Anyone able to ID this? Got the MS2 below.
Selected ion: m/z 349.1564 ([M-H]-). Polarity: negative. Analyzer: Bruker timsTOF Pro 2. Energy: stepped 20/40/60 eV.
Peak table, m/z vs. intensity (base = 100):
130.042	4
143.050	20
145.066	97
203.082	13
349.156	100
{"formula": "C21H22N2O3", "smiles": "CN1C(=O)CCc2cc(C(=O)NC3CCCc4c(O)cccc43)ccc21"}
